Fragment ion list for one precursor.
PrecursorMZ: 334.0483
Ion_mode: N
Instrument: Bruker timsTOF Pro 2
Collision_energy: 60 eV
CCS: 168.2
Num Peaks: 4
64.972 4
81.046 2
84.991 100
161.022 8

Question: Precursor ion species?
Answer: [M-H]-
Question: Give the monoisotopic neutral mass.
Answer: 335.0551
Question: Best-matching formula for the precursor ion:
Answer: C12H11F3N3O3S-
Question: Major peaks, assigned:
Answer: 161.022 C7H4F3O-, 84.991 CF3O-
Question: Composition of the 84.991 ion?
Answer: CF3O-
Question: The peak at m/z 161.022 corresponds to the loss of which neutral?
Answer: C5H7N3O2S
Question: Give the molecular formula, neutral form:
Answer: C12H12F3N3O3S
Question: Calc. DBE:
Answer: 7
Question: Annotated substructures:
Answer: sulfonamide, benzene ring, pyrazole, trifluoromethyl
Question: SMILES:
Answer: n1ccc(CNS(=O)(=O)c2ccc(OC(F)(F)F)cc2)n1C
Question: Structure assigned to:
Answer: N-[(1-methyl-1H-pyrazol-5-yl)methyl]-4-(trifluoromethoxy)benzene-1-sulfonamide
